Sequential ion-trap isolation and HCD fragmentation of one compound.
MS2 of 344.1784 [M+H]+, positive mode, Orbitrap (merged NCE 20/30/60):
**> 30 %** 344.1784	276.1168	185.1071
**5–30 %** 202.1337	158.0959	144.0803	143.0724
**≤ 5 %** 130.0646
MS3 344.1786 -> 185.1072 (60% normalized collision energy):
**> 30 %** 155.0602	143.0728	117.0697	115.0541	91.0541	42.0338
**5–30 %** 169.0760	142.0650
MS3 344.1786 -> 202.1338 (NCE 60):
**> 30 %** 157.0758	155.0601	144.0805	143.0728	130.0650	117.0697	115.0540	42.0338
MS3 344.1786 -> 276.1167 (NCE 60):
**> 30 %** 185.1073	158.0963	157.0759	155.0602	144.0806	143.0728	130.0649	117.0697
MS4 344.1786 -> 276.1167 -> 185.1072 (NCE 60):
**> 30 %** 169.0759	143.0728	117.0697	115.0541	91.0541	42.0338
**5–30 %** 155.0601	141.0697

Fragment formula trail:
C19H26N3OS+ -(C7H13NOS)-> C12H13N2+
C19H26N3OS+ -(C7H10OS)-> C12H16N3+
C19H26N3OS+ -(C5H8)-> C14H18N3OS+ -(C2H5NOS)-> C12H13N2+
Formula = C19H25N3OS
Smiles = Cn1cc(-c2ccc(CCNC(=O)CSC3CCCC3)cc2)cn1
